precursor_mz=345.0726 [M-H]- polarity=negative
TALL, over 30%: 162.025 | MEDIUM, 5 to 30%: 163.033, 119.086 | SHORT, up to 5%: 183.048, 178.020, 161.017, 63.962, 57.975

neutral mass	346.0810
formula	C17H18N2O2S2
smiles	c1ccc2sc(NS(=O)(=O)c3c(C)cc(C)cc3C)nc2c1C
instrument	Orbitrap ID-X
collision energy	60% (normalized)
